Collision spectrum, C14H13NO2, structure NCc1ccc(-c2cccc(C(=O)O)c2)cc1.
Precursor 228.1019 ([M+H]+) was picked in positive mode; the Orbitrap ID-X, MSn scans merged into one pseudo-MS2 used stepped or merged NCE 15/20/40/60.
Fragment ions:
large, over 30%: 165.0699 211.0755
medium, 5 to 30%: 152.0620 163.0542 164.0620 166.0778
small, up to 5%: 115.0542 128.0621 139.0542 141.0699 150.0463 162.0464
